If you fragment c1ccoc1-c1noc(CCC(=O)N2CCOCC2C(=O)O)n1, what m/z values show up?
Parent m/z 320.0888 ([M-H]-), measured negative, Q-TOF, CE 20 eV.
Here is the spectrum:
**Big peaks (>30%)** 207.041 [C9H7N2O4-]
**Mid-size peaks (5-30%)** 96.045 [C5H6NO-] 130.050 [C5H8NO3-] 189.068 276.099 [C13H14N3O4-] 320.089 [C14H14N3O6-]
**Small peaks (<5%)** 128.071 [C6H10NO2-] 148.025 174.041 174.045 189.030 [C9H5N2O3-] 189.063 193.024 [C8H5N2O4-]
